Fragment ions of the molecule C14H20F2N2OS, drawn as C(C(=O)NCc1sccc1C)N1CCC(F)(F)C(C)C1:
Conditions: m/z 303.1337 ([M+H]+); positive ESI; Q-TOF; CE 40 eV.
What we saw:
77.0385;3.9,
111.0267;100.0,
113.0222;5.3,
128.0871;2.4,
148.0937;23.1
